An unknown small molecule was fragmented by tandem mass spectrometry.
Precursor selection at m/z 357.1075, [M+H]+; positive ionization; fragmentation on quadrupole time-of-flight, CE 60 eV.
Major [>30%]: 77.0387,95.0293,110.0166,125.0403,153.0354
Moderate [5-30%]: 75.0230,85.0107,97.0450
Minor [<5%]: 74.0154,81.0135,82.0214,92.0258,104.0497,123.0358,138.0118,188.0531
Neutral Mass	356.0995
Precursor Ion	C19H18FN2O2S+
Fragments	153.0354 C8H6FO2+, 125.0403 C7H6FO+, 110.0166 C6H3FO+, 95.0293 C6H4F+, 77.0387 C6H5+
Diagnostic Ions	77.0387 = phenyl
Formula	C19H17FN2O2S
Rdbe	12
Groups	amide, methoxy, benzene ring, thiazole, aryl fluoride
Smiles	COc1ccc(C(=O)NCCc2csc(-c3ccccc3)n2)cc1F
